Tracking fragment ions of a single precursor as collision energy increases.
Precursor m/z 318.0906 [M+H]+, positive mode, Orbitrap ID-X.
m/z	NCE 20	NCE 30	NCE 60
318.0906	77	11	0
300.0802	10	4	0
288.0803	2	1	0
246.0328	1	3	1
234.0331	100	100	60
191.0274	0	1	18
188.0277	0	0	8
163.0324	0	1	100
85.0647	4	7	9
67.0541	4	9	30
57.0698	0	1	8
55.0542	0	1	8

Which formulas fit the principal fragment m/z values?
300.0802 C15H14N3O2S+; 234.0331 C10H8N3O2S+; 67.0541 C5H7+
Neutral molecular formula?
C15H15N3O3S
Structure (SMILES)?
Cn1c(=O)n(CC2CCCO2)c(=O)c2c3cccnc3sc21
